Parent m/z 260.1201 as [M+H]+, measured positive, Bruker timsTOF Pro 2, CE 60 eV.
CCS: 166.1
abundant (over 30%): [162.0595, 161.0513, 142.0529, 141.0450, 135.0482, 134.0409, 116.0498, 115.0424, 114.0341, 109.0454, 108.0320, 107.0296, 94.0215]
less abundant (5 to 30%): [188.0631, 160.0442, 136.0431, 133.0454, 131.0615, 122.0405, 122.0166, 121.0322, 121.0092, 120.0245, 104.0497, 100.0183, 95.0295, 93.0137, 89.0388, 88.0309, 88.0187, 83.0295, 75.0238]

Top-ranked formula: C14H14FN3O
Give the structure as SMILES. O=C(NCC1CC1)c1ccc(-n2cccn2)c(F)c1
